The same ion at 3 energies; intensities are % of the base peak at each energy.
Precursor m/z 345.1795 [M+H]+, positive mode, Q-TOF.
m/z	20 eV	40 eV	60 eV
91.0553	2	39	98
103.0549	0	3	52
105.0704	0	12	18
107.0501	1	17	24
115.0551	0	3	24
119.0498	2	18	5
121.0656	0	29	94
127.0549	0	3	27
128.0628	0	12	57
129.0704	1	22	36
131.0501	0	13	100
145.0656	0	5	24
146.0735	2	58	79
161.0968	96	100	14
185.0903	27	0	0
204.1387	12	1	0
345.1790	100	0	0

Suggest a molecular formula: C17H23F3N2O2
What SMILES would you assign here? c1c(OC)cccc1C1CC(N(C)CC(=O)N(C)CC(F)(F)F)C1
